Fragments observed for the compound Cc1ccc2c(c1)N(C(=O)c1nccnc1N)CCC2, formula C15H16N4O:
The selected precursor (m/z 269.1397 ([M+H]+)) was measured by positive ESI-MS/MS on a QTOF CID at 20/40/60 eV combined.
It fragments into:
data:
  94.040: 100  # C4H4N3+
  122.035: 56  # C5H4N3O+
  269.140: 31  # C15H17N4O+
  67.029: 21
  120.081: 10  # C8H10N+
  148.112: 10  # C10H14N+
  146.097: 9  # C10H12N+
  252.113: 8  # C15H14N3O+
  147.103: 6  # C10H13N+
  240.113: 6  # C14H14N3O+
  131.073: 3  # C9H9N+
  132.080: 3  # C9H10N+
